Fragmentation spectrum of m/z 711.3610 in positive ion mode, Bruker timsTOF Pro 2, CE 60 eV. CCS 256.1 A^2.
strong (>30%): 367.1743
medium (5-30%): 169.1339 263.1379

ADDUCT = [2M+Na]+
NEUTRAL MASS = 344.1848
FORMULA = C18H24N4O3
SMILES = C(C)(=O)NCc1ccc(C(=O)N2CCCCC2Cn2cc(C)cn2)o1
